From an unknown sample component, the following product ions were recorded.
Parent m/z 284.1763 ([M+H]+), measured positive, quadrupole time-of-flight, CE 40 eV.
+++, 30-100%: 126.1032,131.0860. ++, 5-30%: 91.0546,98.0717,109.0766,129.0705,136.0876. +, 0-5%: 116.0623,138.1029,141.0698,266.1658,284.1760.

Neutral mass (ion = [M+H]+): 284.1763 - 1.0073 = 283.1690 Da.
Formula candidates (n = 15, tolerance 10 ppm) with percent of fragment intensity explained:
C17H21N3O +2.0 ppm, 100%
C14H22FN3O2 -2.1 ppm, 96%
C7H19F2N9O +3.4 ppm, 86%
C10H18FN9 +7.4 ppm, 99%
C14H25N3OS -9.9 ppm, 96%
m/z 266.1658 is explained by C17H21N3O as C17H20N3+; no subformula of C10H18FN9 matches it.
Given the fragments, C17H21N3O is the most plausible formula (+2.0 ppm; RDBE 9).
Consistent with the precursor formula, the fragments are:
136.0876 C7H10N3+, loss of C10H12O
131.0860 C10H11+, loss of C7H11N3O
129.0705 C10H9+, loss of C7H13N3O
126.1032 C6H12N3+, loss of C11H10O
109.0766 C6H9N2+, loss of C11H13NO
98.0717 C4H8N3+, loss of C13H14O
91.0546 C7H7+, loss of C10H15N3O; benzyl/tropylium
Cleavage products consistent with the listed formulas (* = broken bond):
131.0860 *C1CCc2ccccc2C1
129.0705 *C1CCc2ccccc2C1
126.1032 *Nc1[nH]nc(CC)c1C
109.0766 *c1[nH]nc(CC)c1C
The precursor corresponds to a C17H21N3O species with structure CCc1n[nH]c(NC(=O)C2CCc3ccccc3C2)c1C.
Stereochemical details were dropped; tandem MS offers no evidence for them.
